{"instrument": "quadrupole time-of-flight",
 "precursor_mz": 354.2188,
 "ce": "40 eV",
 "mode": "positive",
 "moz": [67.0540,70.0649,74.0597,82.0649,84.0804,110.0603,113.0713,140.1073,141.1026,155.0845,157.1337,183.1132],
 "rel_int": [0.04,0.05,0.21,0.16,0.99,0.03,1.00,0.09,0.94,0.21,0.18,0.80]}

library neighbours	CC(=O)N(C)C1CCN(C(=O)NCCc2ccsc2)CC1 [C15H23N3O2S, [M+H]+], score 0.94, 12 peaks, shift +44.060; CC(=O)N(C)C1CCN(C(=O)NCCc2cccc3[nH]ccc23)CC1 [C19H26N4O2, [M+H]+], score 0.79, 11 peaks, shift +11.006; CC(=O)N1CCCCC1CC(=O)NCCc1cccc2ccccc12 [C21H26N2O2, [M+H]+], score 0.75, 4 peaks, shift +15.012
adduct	[M+H]+
formula	C21H27N3O2
fragments	141.1026 C7H13N2O+; 113.0713 C5H9N2O+; 84.0804 C5H10N+
diagnostic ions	84.0804 = tetrahydropyridinium (piperidine type)
smiles	CC(=O)N(C)C1CCN(C(=O)NCCc2cccc3ccccc23)CC1
